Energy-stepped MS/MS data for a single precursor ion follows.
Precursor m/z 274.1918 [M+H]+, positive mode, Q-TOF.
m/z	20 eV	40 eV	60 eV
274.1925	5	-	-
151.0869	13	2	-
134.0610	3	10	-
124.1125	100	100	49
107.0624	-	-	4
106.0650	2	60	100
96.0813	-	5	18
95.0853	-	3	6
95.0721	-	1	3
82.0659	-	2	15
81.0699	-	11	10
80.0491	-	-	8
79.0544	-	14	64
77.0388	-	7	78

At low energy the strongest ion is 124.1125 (C8H14N+), but at high energy 106.0650 (C7H8N+) outgrows it.
Fragments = 151.0869 C8H11N2O+, 134.0610 C8H8NO+, 124.1125 C8H14N+, 106.0650 C7H8N+, 96.0813 C6H10N+, 82.0659 C5H8N+, 81.0699 C6H9+, 79.0544 C6H7+
Formula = C16H23N3O
Smiles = Cc1cnc(C(=O)NC2CCC3(CC2)CC3N)cc1C
Name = N-{1-aminospiro[2.5]octan-6-yl}-4,5-dimethylpyridine-2-carboxamide
